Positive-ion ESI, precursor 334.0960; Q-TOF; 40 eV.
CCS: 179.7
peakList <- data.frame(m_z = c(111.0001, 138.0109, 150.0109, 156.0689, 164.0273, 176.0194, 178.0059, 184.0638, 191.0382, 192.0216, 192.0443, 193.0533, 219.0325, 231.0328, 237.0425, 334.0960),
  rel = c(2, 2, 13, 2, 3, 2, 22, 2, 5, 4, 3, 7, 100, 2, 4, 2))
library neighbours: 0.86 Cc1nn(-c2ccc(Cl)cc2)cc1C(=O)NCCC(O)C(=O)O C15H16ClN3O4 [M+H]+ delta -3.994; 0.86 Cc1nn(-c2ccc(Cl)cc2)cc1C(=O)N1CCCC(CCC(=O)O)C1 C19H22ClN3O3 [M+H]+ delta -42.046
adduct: [M+H]+
formula: C16H16ClN3O3
fragments: 219.0325 C11H8ClN2O+, 193.0533 C10H10ClN2+, 191.0382 C10H8ClN2+
smiles: Cc1nn(-c2ccc(Cl)cc2)cc1C(=O)N(CC(=O)O)C1CC1
